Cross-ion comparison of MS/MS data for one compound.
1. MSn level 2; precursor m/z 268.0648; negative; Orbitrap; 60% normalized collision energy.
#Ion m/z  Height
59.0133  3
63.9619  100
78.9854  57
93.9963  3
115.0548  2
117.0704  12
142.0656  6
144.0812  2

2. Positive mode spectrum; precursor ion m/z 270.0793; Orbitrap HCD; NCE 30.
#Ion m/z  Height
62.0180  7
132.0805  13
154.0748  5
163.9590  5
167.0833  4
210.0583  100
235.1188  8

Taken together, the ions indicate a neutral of 269.0721 from 268.0648 as [M-H]-, 269.0720 from 270.0793 as [M+H]+.
Elemental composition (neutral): C12H15NO4S. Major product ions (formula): from the [M+H]+ precursor, 210.0583 C10H12NO2S+, 132.0805 C9H10N+. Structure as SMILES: CS(=O)(=O)N1CCc2ccccc2C1CC(=O)O. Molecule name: 2-(2-methanesulfonyl-1,2,3,4-tetrahydroisoquinolin-1-yl)acetic acid.
